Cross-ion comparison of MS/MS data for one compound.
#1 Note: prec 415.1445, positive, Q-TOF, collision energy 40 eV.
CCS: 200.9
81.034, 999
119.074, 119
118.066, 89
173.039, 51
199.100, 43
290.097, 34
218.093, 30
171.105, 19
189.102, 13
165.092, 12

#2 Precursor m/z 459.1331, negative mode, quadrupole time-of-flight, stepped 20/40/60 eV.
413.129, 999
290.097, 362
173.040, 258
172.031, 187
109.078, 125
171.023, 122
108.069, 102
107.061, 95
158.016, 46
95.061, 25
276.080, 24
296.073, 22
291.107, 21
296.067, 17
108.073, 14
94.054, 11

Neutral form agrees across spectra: 414.1372 from 415.1445 as [M+H]+, 414.1349 from 459.1331 as [M+HCOO]-.
formula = C20H22N4O4S
fragments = from the [M+H]+ precursor, 290.097 C14H16N3O2S+; 119.074 C8H9N+; 118.066 C8H8N+; 81.034 C5H5O+
smiles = Cc1nn(CC(=O)NCc2ccco2)c(C)c1S(=O)(=O)N1CCc2ccccc21
